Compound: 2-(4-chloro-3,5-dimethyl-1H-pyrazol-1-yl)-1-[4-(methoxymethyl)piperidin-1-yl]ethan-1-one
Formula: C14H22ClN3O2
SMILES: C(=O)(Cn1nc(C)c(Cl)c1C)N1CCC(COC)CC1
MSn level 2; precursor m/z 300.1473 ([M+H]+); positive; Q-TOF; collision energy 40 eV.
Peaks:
below 5%	116.027, 98.097 [C6H12N+], 79.055 [C6H7+], 77.039 [C6H5+], 102.012, 81.058 [C5H7N+], 80.051 [C5H6N+], 128.108 [C7H14NO+]
5-30%	96.082 [C6H10N+], 110.097 [C7H12N+], 142.124 [C8H16NO+]
above 30% of base peak	143.038 [C6H8ClN2+]
